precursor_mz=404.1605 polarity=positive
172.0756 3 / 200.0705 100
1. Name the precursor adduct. [M+H]+
2. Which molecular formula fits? C23H21N3O4
3. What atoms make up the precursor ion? C23H22N3O4+
4. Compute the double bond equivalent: 15
5. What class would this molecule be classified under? Organic acids and derivatives / Carboxylic acids and derivatives
6. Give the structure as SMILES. Cc1cc(=O)n(CC(=O)NC(Cc2c[nH]c3ccccc23)C(=O)O)c2ccccc12
7. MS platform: Orbitrap ID-X
8. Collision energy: 20% (normalized)
